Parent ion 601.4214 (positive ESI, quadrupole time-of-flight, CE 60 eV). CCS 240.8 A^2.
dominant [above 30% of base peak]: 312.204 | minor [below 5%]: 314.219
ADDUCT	[2M+Na]+
FORMULA	C17H27N3O
